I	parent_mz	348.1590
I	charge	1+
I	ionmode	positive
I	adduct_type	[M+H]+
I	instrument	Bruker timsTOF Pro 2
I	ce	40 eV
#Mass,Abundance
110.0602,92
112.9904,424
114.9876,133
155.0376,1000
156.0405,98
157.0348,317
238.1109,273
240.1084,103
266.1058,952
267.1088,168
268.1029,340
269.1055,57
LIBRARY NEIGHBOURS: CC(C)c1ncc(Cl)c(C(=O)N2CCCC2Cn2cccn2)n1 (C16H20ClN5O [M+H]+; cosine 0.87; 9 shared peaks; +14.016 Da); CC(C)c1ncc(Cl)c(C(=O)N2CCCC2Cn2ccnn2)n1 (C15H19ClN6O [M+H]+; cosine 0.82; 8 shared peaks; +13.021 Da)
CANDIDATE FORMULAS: C17H22ClN5O (+1.3 ppm), C10H25N3O10 (-6.5 ppm), C9H23ClFN7O4 (+9.6 ppm); 59 CHNOPSFCl formulas within 10 ppm
FORMULA: C17H22ClN5O
FRAGMENTS: 266.1058 C13H17ClN3O+; 238.1109 C12H17ClN3+; 155.0376 C7H8ClN2+; 112.9904 C4H2ClN2+; 110.0602 C6H8NO+
SMILES: O=C(c1nc(C(C)C)ncc1Cl)N1CCCC1Cn1cc(C)cn1
